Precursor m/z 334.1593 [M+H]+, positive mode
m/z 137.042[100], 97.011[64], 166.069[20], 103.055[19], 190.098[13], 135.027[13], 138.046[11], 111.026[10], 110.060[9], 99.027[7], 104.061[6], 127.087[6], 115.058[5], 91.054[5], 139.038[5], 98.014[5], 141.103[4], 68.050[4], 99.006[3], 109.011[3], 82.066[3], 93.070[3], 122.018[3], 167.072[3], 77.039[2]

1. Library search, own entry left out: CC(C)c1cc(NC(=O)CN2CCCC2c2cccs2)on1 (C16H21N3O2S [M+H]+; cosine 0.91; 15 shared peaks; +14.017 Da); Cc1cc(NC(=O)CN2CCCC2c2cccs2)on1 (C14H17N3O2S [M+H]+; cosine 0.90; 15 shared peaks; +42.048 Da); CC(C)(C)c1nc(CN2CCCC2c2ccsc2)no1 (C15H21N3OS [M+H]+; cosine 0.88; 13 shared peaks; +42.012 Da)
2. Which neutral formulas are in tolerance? C10H23N9S2 (+0.7 ppm), C17H23N3O2S (+2.8 ppm), C8H22F2N7O3P (+9.1 ppm); 47 CHNOPSFCl formulas within 10 ppm
3. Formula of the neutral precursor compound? C17H23N3O2S
4. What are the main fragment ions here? 190.098 C10H12N3O+; 166.069 C9H12NS+; 137.042 C8H9S+; 135.027 C8H7S+; 97.011 C5H5S+
5. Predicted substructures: amide; tertiary amine; pyrrolidine; thiophene
6. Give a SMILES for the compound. CC(C)(C)c1cc(NC(=O)CN2CCCC2c2cccs2)on1
7. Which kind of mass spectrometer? Bruker timsTOF Pro 2
8. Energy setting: 40 eV
9. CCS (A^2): 186.4
